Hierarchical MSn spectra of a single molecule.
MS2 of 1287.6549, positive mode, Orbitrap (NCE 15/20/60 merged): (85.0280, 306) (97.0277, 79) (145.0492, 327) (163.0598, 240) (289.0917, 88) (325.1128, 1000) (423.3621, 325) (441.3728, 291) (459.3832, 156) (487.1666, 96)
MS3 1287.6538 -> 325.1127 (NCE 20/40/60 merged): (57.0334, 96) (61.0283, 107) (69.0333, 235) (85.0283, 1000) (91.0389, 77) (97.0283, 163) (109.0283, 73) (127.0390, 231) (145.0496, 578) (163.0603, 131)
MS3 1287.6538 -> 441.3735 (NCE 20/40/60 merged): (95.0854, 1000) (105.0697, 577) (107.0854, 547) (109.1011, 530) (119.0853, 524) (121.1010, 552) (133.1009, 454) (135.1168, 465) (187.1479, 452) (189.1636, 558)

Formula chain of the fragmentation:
C60H103O29+ -(C48H82O19)-> C12H21O10+
Note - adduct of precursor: [M+H]+. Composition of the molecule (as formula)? C60H102O29. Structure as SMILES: CC1(C)C2=CCC3C(C)(C(O)CC4(C)C(C(C)CCC(OC5OC(COC6OC(CO)C(O)C(O)C6O)C(O)C(O)C5OC5OC(CO)C(O)C(O)C5O)C(C)(C)O)CCC34C)C2CCC1OC1OC(CO)C(OC2OC(CO)C(O)C(O)C2O)C(O)C1O. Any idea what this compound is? Isomogroside V.
